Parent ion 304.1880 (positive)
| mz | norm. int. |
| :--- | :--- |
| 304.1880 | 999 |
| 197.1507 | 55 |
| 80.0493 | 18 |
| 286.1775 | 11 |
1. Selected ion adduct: [M+H]+
2. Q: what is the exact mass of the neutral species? 303.1808
3. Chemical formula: C14H21N7O
4. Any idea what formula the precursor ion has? C14H22N7O+
5. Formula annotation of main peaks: 197.1507 C8H17N6+
6. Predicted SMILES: CN(C)c1nc(CNC(=O)Cn2cccc2)nc(N(C)C)n1
7. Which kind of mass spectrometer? Orbitrap ID-X
8. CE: NCE 20
